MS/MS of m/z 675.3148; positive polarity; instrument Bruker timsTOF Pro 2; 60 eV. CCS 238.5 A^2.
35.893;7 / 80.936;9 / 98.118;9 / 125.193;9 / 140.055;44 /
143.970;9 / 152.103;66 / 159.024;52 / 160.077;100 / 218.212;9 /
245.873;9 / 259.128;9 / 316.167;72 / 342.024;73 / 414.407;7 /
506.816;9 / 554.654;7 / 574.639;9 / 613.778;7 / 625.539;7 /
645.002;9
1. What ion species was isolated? [2M+H]+
2. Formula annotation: C18H19N5O2
3. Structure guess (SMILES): Cc1cc(NC(=O)C2CC(=O)N(C)c3ccccc32)nn1CCC#N
4. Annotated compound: N-[1-(2-cyanoethyl)-5-methyl-1H-pyrazol-3-yl]-1-methyl-2-oxo-1,2,3,4-tetrahydroquinoline-4-carboxamide
